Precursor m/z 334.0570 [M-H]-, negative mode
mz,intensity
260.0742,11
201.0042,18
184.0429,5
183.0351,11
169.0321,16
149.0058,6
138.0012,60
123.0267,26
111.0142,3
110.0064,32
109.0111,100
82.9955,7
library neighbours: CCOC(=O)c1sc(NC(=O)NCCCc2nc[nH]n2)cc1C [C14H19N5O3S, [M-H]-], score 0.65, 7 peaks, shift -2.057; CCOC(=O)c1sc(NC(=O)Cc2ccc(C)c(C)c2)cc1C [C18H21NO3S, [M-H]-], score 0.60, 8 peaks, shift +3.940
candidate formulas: C13H15F2NO5S (+1.1 ppm), C16H17NO3S2 (-2.1 ppm), C16H14FNO4S (+4.5 ppm); 41 CHNOPSFCl formulas within 5 ppm
formula: C16H17NO3S2
precursor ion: C16H16NO3S2-
fragments: 184.0429 C8H10NO2S-, 183.0351 C8H9NO2S-, 169.0321 C8H9O2S-, 149.0058 C8H5OS-, 138.0012 C6H4NOS-, 123.0267 C7H7S-, 110.0064 C5H4NS-, 109.0111 C6H5S-
smiles: CCOC(=O)c1sc(NC(=O)CSc2ccccc2)cc1C
instrument: Orbitrap ID-X
collision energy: NCE 45%
